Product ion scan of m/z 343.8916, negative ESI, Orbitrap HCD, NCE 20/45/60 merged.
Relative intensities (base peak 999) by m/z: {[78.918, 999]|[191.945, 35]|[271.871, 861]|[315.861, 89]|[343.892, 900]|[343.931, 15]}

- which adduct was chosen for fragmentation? [M-H]-
- NEUTRAL_LOSSES: C2H4 (ethylene) to 315.861
- Formula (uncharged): C11H9Br2NO2
- List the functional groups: ester; benzene ring; indole; aryl bromide
- In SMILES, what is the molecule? CCOC(=O)c1cc2c(Br)cc(Br)cc2[nH]1
